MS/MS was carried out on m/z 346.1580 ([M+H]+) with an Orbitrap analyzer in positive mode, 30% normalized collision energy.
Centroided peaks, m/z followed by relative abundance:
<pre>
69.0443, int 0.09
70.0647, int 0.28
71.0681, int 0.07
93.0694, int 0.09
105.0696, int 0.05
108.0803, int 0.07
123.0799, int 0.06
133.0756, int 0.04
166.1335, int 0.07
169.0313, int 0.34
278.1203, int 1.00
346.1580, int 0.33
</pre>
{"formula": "C18H23N3O2S", "groups": "sulfonamide; benzene ring; piperidine; pyrrolidine; imidazole", "smiles": "Cc1ccc(S(=O)(=O)N2C3CCC2CC(n2ccnc2)C3)c(C)c1"}
